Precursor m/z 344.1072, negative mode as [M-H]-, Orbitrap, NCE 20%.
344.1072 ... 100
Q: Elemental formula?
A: C17H19N3O3S
